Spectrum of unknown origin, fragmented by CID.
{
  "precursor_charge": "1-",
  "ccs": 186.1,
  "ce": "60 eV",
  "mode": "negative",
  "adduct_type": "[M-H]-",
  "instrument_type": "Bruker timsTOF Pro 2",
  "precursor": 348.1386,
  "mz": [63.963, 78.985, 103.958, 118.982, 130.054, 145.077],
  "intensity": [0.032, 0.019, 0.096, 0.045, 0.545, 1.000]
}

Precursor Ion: C17H22N3O3S-
Fragments: 145.077 C9H9N2-; 130.054 C8H6N2-; 103.958 C2O3S-
Formula: C17H23N3O3S
Rdbe: 8
Name: 1-[4-(2-ethyl-1H-1,3-benzodiazol-1-yl)piperidin-1-yl]-2-methanesulfonylethan-1-one
Smiles: CCc1nc2ccccc2n1C1CCN(C(=O)CS(C)(=O)=O)CC1
